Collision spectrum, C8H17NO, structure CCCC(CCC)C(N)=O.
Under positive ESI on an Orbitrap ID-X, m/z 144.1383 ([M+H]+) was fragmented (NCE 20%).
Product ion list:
m/z                Relative intensity assignment
43.054             2                  C3H7+
57.070             21                 C4H9+
67.054             2                  C5H7+
71.049             6                  C4H7O+
109.101            2                  C8H13+
116.107            8                  C6H14NO+
126.127            6                  C8H16N+
144.138            100                C8H18NO+
